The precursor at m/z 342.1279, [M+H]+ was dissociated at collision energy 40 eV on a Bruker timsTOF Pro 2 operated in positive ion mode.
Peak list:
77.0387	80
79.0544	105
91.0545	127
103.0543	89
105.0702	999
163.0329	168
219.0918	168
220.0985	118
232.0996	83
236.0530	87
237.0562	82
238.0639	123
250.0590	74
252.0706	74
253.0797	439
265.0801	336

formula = C18H19N3O2S
diagnostic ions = 91.0545 = benzyl/tropylium; 77.0387 = phenyl
rdbe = 11
groups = amide, methoxy, benzene ring, thiophene, pyrazole
name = N-{[3-(methoxymethyl)phenyl]methyl}-2-[3-(thiophen-3-yl)-1H-pyrazol-1-yl]acetamide
smiles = COCc1cccc(CNC(=O)Cn2ccc(-c3ccsc3)n2)c1
